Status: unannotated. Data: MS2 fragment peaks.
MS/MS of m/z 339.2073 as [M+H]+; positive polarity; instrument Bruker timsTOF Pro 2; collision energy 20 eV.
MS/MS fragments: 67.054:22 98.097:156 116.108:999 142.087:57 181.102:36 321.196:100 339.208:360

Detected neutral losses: H2O (water) to 321.196. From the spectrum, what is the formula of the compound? C21H26N2O2. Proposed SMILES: CN(CC1CC(O)C1)C(=O)NCC(c1ccccc1)c1ccccc1.
